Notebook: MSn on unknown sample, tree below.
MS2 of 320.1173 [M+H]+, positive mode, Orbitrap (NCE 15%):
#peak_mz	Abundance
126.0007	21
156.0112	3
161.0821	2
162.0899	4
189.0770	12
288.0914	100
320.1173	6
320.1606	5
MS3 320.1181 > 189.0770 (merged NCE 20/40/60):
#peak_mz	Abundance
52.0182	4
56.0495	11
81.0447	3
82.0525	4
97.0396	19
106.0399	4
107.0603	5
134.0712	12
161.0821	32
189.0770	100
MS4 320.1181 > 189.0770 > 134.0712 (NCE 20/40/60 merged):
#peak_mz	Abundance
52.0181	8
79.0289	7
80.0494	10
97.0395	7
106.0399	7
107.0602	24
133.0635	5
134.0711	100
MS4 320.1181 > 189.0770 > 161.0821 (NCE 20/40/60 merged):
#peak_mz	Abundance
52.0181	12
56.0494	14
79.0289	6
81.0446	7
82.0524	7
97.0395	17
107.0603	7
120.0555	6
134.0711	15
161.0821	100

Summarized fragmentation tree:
C14H18N5O2S+ -(C5H9NOS)-> C9H9N4O+ -(C2HNO)-> C7H8N3+
C14H18N5O2S+ -(C5H9NOS)-> C9H9N4O+ -(CO)-> C8H9N4+
- Molecular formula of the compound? C14H17N5O2S
- Propose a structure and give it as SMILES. COCc1ncsc1C(=O)N1CCN(c2cnccn2)CC1
